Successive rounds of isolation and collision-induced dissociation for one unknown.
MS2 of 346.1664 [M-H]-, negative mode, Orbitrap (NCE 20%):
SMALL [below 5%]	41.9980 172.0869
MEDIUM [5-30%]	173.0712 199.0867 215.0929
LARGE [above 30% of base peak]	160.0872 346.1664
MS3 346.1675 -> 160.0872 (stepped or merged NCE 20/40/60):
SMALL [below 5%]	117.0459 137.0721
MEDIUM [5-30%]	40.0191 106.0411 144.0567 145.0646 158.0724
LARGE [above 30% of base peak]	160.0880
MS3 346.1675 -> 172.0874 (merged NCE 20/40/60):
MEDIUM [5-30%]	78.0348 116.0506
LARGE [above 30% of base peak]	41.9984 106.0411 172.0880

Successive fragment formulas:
C20H20N5O- -(C11H10N2O)-> C9H10N3-
C20H20N5O- -(C10H10N2O)-> C10H10N3-
FORMULA: C20H21N5O
SMILES: Cc1cc2ncc(CCCNC(=O)Cn3ccc4ccccc43)cn2n1
